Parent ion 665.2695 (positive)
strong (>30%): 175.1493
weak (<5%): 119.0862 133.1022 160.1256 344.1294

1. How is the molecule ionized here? [2M+Na]+
2. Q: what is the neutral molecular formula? C17H23NO3S
3. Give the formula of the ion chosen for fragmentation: C34H46N2NaO6S2+
4. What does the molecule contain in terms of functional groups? sulfone, benzene ring
5. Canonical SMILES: c1conc1CS(=O)(=O)Cc1c(C)cc(C(C)(C)C)cc1C
6. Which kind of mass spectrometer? Bruker timsTOF Pro 2
7. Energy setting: 60 eV
8. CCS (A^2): 255.5
